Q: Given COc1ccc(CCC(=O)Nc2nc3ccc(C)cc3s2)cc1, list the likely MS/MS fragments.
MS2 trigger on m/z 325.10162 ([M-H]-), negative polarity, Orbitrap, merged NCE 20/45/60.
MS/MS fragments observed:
119.04917: 4
136.02189: 10 C7H6NS-
162.02498: 18 C8H6N2S-
163.03327: 100 C8H7N2S-
266.06472: 4 C16H12NOS-
325.10144: 90 C18H17N2O2S-
